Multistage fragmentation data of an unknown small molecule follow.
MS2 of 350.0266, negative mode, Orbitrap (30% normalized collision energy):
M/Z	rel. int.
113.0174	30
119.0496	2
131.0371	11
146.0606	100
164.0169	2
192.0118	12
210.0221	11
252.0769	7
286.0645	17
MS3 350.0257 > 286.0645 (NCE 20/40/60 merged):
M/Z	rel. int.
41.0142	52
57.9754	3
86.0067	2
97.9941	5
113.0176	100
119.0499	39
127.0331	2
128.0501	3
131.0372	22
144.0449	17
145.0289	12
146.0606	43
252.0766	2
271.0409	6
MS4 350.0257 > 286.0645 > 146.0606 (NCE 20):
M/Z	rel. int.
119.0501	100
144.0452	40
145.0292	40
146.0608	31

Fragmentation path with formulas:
C14H12N3O4S2- -(O2S)-> C14H12N3O2S- -(C5H4N2OS)-> C9H8NO-
adduct: [M-H]-
formula: C14H13N3O4S2
smiles: Cc1cnc(NC(=O)C2=C(O)c3ccccc3S(=O)(=O)N2C)s1
name: meloxicam
